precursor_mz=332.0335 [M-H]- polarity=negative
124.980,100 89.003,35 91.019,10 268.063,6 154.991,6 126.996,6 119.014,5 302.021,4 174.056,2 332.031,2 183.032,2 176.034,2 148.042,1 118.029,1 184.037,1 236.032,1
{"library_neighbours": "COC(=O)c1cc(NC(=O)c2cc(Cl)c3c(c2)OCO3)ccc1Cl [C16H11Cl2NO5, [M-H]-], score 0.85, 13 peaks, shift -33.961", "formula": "C16H12ClNO5", "fragments": "302.021 C15H9ClNO4-, 268.063 C15H10NO4-, 154.991 C7H4ClO2-, 126.996 C6H4ClO-, 124.980 C6H2ClO-, 119.014 C7H3O2-, 91.019 C6H3O-, 89.003 C6HO-", "neutral_losses": "CH2O (formaldehyde) to 302.021", "rdbe": "11", "name": "methyl 3-(7-chloro-1,3-dioxaindane-5-amido)benzoate", "smiles": "C1Oc2cc(C(=O)Nc3cccc(C(=O)OC)c3)cc(Cl)c2O1", "instrument": "Bruker timsTOF Pro 2", "collision_energy": "40 eV", "ccs": "179.4"}
